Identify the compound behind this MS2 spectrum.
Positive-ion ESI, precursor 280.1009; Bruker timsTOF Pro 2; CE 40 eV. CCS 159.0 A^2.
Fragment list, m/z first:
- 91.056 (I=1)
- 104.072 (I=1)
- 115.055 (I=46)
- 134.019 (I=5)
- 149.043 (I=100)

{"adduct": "[M+H]+", "formula": "C14H17NO3S", "smiles": "CN(CCC(=O)O)C(=O)C1SCCc2ccccc21"}
